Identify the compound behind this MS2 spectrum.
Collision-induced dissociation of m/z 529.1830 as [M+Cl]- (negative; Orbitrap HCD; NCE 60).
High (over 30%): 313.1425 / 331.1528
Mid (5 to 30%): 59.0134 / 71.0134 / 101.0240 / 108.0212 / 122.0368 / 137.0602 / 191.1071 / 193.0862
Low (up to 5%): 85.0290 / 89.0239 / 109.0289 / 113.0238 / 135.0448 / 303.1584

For [M+Cl]- the neutral molecule weighs 529.1830 - 34.9694 = 494.2136.
A 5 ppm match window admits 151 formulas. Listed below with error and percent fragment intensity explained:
C24H37F3O3S2 0.0 ppm, 100%
C22H26N10O4 -0.5 ppm, 100%
C25H34O10 -3.2 ppm, 100%
Fragment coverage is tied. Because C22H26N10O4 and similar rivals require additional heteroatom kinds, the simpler C25H34O10 is chosen (-3.2 ppm; RDBE 9).
Explaining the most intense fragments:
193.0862 C11H13O3-, loss of C14H21ClO7
191.1071 C12H15O2-, loss of C13H19ClO8
137.0602 C8H9O2-, loss of C17H25ClO8
122.0368 C7H6O2-, loss of C18H28ClO8
108.0212 C6H4O2-, loss of C19H30ClO8
101.0240 C4H5O3-, loss of C21H29ClO7
89.0239 C3H5O3-, loss of C22H29ClO7
71.0134 C3H3O2-, loss of C22H31ClO8
59.0134 C2H3O2-, loss of C23H31ClO8; acetate or sugar cross-ring ion
Substructure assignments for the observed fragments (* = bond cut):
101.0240 *C(O)C(O)C(*)CO
71.0134 *C(O)C(*)CO
What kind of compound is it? Linear diarylheptanoids
Final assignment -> Rubranoside A, C25H34O10, OCC1OC(OC(CCCCc2ccc(O)c(O)c2)CCc2ccc(O)c(O)c2)C(O)C(O)C1O
